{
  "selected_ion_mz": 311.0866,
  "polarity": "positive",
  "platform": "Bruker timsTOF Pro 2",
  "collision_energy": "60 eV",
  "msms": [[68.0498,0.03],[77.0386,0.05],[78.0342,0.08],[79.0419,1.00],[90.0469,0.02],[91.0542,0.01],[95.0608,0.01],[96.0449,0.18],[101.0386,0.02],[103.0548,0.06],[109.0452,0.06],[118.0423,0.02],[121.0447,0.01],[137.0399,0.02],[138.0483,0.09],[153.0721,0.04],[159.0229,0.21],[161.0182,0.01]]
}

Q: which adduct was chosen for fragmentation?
[M+H]+
Composition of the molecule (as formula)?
C14H15FN2O3S
Output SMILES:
COc1ccc(C(C)NS(=O)(=O)c2cccnc2)cc1F
Which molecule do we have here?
N-[1-(3-fluoro-4-methoxyphenyl)ethyl]pyridine-3-sulfonamide
